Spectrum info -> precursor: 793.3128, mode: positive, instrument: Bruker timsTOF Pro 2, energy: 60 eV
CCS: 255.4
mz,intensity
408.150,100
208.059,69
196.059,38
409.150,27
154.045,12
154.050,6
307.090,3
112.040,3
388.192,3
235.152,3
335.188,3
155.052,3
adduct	[2M+Na]+
neutral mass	385.1613
formula	C18H22F3N3O3
name	N,N-dimethyl-2-[(5-oxo-1-{[3-(trifluoromethyl)phenyl]methyl}pyrrolidin-3-yl)formamido]propanamide
smiles	CC(NC(=O)C1CC(=O)N(Cc2cccc(C(F)(F)F)c2)C1)C(=O)N(C)C
